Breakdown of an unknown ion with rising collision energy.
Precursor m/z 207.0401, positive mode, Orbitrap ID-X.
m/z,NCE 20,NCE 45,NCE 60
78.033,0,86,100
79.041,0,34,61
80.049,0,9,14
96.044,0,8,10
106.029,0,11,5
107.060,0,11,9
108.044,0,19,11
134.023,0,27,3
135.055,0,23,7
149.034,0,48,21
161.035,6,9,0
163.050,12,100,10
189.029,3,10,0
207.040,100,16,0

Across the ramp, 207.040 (C9H7N2O4+) is the base peak at the low end and 78.033 (C5H4N+) at the high end.
1. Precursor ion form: [M+H]+
2. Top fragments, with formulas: 163.050 C8H7N2O2+, 149.034 C7H5N2O2+, 135.055 C7H7N2O+, 134.023 C7H4NO2+, 108.044 C6H6NO+, 107.060 C6H7N2+, 106.029 C6H4NO+, 80.049 C5H6N+
3. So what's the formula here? C9H6N2O4
4. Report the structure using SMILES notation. O=C(O)CN1C(=O)c2ccncc2C1=O
